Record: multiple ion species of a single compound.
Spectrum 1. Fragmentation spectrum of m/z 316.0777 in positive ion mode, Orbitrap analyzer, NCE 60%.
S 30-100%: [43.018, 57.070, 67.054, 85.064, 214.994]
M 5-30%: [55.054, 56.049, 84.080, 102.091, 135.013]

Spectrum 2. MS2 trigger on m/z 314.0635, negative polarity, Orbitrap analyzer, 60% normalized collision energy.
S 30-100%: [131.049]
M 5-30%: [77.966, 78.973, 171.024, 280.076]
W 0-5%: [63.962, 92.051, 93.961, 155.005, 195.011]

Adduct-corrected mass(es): 315.0704 from 316.0777 as [M+H]+; 315.0708 from 314.0635 as [M-H]-.
1. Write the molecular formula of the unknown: C12H17N3O3S2
2. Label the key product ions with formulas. from the [M-H]- precursor, 171.024 C6H7N2O2S-; 92.051 C6H6N-; 78.973 HNO2S-; 77.966 NO2S-
3. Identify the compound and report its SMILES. NS(=O)(=O)c1ccc(NC(=S)NCC2CCCO2)cc1
